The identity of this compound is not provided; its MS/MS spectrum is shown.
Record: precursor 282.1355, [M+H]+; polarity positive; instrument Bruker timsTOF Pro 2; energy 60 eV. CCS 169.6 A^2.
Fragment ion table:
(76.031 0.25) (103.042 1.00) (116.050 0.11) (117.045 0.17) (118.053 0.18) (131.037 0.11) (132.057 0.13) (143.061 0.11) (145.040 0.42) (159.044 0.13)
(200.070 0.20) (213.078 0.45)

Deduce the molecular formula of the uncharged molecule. C15H15N5O. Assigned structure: CCCCc1nc2c3ccccc3n(CC#N)c(=O)n2n1.
